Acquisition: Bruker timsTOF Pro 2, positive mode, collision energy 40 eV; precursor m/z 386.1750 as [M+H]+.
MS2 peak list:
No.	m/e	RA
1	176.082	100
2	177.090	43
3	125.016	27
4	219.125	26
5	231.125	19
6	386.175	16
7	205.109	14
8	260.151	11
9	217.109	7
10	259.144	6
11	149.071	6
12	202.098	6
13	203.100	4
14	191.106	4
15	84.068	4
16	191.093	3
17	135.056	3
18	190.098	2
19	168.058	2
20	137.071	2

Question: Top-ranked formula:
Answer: C20H24ClN5O
Question: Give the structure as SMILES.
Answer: Cc1oc2nc(CN3CCN(Cc4ccc(Cl)cc4)CC3)nc(N)c2c1C
